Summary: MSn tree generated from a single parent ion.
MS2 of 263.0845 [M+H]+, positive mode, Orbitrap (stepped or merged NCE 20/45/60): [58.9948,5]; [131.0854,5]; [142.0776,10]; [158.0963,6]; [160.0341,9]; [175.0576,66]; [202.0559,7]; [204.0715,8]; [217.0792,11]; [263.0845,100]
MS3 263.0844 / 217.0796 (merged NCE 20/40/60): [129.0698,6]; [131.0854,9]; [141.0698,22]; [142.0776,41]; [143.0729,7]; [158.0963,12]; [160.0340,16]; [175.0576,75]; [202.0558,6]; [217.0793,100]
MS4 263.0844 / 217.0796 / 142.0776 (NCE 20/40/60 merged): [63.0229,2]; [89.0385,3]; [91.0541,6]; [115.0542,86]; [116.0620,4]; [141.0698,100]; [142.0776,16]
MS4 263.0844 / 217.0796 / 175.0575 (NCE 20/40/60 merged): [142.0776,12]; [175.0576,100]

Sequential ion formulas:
C13H15N2O2S+, minus CH2O2 gives C12H13N2S+, minus CH2N2 gives C11H11S+
Formula: C13H14N2O2S
Smiles: Nc1nc(-c2ccc(C)c(C)c2)c(CC(=O)O)s1
